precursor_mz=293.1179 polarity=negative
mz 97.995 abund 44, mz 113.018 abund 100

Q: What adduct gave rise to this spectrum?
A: [M-H]-
Q: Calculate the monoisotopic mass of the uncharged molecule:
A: 294.1263
Q: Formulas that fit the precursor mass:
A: C10H20FN4O3P (-1.8 ppm), C13H19N4O2P (+2.1 ppm), C12H18N6OS (-3.8 ppm), C16H19FO4 (-5.3 ppm); 35 CHNOPSFCl formulas within 10 ppm
Q: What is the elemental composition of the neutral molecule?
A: C12H18N6OS
Q: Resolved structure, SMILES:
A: Cc1csc(NC(=O)NCc2nnc(C(C)C)n2C)n1
Q: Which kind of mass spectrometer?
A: Bruker timsTOF Pro 2
Q: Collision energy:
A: 40 eV
Q: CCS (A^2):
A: 184.9
